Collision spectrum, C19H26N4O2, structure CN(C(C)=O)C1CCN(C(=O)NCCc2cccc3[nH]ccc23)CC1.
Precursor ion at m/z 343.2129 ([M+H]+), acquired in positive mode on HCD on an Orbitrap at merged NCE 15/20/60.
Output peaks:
strong (>30%): 84.0805 [C5H10N+] 157.1334 [C8H17N2O+]
medium (5-30%): 55.0540 [C4H7+] 56.0493 [C3H6N+] 113.0706 [C5H9N2O+] 141.1020 [C7H13N2O+] 183.1128 [C9H15N2O2+]
weak (<5%): 67.0539 [C5H7+] 70.0648 [C4H8N+] 74.0597 [C3H8NO+] 82.0648 [C5H8N+] 144.0805 [C10H10N+]
